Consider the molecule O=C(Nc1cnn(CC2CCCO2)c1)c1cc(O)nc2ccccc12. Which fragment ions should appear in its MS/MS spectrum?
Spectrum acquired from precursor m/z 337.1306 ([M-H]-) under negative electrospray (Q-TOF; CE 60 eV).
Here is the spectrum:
> 30 % | 116.050 [C8H6N-], 144.046 [C9H6NO-]
5–30 % | 108.020 [C4H2N3O-]
CCS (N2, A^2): 187.8
